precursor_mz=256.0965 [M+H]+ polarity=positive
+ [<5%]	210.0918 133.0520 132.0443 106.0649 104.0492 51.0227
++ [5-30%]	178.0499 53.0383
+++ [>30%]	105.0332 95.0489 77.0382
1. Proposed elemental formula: C15H13NO3
2. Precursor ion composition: C15H14NO3+
3. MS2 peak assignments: 105.0332 C7H5O+; 77.0382 C6H5+; 53.0383 C4H5+
4. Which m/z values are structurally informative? 105.0332 = benzoyl, 77.0382 = phenyl
5. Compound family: Organooxygen compounds / Carbonyl compounds
6. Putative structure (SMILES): O=C(c1ccccc1)c1ccc2n1CCC2C(=O)O
7. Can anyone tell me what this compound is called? Ketorolac
8. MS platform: Orbitrap ID-X
9. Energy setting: NCE 60
